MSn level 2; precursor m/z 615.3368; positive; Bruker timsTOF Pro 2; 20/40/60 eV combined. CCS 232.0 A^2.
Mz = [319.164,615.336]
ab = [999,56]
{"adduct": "[2M+Na]+", "formula": "C15H24N2O4"}
